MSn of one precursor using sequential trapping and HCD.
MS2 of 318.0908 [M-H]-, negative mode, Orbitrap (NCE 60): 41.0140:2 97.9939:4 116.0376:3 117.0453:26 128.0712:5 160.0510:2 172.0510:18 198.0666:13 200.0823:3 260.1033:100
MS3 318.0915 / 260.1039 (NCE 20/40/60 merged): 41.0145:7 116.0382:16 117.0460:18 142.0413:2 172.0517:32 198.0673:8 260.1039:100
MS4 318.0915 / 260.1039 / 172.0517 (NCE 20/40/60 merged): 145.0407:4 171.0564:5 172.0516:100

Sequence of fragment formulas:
C15H16N3O3S-, minus C2H2S gives C13H14N3O3-
1. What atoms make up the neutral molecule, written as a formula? C15H17N3O3S
2. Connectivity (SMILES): O=C(NCC1COCCO1)c1cccc(Nc2nccs2)c1
